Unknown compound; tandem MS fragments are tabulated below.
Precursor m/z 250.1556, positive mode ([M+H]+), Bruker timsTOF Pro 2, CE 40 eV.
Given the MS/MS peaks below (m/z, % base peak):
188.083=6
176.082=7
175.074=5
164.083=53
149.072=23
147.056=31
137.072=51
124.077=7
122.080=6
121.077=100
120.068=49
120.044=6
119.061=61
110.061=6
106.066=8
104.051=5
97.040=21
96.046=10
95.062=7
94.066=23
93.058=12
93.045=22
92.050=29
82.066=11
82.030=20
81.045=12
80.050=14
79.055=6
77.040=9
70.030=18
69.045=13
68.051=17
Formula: C13H19N3O2
Smiles: CCC(COC)NC(=O)c1cnc(C2CC2)nc1
